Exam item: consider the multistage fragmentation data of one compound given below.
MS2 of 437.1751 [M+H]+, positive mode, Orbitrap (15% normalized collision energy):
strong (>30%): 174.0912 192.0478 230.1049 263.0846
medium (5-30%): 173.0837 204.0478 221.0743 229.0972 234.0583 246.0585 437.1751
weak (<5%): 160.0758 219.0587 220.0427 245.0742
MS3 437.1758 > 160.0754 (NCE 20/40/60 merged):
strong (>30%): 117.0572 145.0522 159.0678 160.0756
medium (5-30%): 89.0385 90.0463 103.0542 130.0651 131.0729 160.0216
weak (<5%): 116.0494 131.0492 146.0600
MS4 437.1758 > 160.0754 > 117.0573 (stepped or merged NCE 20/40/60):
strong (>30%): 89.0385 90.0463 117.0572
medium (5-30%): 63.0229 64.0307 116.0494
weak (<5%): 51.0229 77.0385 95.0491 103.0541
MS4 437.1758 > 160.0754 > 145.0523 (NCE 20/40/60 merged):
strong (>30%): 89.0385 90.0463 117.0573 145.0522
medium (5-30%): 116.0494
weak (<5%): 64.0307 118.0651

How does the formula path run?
C22H25N6O2S+ -(C12H15N5OS)-> C10H10NO+ -(C2H3O)-> C8H7N+
C22H25N6O2S+ -(C12H15N5OS)-> C10H10NO+ -(CH3)-> C9H7NO+
{"formula": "C22H24N6O2S", "class": "Azoles / Tetrazoles", "smiles": "CCc1ccccc1-n1nnnc1SCC(=O)NCCc1c[nH]c2cc(OC)ccc12"}
